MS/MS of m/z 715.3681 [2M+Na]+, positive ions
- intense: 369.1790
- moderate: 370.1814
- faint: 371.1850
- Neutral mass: 346.1893
- Neutral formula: C19H26N2O4
- Label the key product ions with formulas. 369.1790 C19H26N2NaO4+
- Which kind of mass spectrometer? Bruker timsTOF Pro 2
- Which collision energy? 40 eV
- Collision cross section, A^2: 267.6
